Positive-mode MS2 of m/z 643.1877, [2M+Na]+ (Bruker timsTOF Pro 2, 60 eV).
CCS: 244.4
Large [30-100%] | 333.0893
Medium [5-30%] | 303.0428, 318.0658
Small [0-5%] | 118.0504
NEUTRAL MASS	310.0987
FORMULA	C14H18N2O4S
RDBE	7
GROUPS	methoxy; benzene ring; pyrazole
SMILES	COc1cc(S(=O)(=O)n2nc(C)cc2C)c(OC)cc1C
